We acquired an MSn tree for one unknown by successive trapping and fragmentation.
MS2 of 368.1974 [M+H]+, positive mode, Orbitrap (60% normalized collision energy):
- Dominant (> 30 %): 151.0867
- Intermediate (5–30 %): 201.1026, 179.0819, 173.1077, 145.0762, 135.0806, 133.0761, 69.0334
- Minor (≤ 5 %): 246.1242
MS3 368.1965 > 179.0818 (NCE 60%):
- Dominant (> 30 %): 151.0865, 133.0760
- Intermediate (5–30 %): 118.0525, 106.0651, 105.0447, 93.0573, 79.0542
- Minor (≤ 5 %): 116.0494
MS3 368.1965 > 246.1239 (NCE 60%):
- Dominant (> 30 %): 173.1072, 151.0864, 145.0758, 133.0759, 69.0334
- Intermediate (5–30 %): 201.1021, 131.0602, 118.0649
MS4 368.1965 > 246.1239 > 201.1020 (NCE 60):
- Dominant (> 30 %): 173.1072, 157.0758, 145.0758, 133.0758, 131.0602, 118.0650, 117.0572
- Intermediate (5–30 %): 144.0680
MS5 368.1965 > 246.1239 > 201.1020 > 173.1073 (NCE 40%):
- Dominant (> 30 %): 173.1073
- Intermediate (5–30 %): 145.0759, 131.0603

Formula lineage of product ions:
C21H26N3O3+ -(C8H10O)-> C13H16N3O2+ -(CH3NO)-> C12H13N2O+ -(CO)-> C11H13N2+
Formula: C21H25N3O3
Smiles: c1cc(OCCCC(=O)N2CCCc3ccc(C(N)=O)nc32)cc(C)c1C
